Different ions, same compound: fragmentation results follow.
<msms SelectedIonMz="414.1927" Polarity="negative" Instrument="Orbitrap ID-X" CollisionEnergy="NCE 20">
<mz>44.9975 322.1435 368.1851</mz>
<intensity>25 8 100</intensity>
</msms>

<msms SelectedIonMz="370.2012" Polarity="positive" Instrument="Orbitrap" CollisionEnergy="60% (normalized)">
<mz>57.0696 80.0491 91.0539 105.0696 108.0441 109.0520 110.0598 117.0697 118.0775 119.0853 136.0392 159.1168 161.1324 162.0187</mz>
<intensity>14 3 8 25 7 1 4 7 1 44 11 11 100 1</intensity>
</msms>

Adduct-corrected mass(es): 369.1945 from 414.1927 as [M+HCOO]-, 369.1939 from 370.2012 as [M+H]+.
Assigned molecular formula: C22H27NO4. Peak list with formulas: from the [M+H]+ precursor, 161.1324 C12H17+, 136.0392 C7H6NO2+, 119.0853 C9H11+, 105.0696 C8H9+, 57.0696 C4H9+. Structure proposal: CCOC(=O)c1cc(NC(=O)C(C)c2ccc(CC(C)C)cc2)ccc1O.
